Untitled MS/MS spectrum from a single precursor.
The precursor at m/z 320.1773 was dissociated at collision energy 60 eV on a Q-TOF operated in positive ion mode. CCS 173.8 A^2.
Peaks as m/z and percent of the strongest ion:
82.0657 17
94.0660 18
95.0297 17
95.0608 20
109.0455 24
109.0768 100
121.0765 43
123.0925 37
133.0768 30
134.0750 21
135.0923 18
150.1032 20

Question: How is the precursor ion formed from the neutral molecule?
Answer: [M+H]+
Question: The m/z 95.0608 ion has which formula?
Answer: C5H7N2+
Question: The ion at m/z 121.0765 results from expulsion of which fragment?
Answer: C10H14FNO2
Question: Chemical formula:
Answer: C17H22FN3O2
Question: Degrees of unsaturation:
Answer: 8
Question: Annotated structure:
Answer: Cc1c(C2OCCC2NCCOc2cccc(F)c2)cnn1C
